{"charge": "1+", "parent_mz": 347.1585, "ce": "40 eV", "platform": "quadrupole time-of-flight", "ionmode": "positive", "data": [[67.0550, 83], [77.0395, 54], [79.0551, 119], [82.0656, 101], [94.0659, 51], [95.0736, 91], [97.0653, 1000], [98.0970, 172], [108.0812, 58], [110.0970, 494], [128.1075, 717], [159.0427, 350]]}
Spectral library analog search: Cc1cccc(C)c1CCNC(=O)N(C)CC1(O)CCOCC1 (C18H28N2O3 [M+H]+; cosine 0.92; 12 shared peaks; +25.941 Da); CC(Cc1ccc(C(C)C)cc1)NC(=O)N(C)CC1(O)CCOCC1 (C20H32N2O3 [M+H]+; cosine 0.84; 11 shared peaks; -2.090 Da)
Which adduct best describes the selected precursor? [M+H]+
Formula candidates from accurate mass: C16H21F3N2O3 (+2.3 ppm), C15H26ClF3O3 (-3.0 ppm), C11H22N8O3S (-6.7 ppm), C22H19FN2O (+8.9 ppm); 66 CHNOPSFCl formulas within 10 ppm
Formula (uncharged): C16H21F3N2O3
In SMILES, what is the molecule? CN(CC1(O)CCOCC1)C(=O)NCc1ccc(C(F)(F)F)cc1
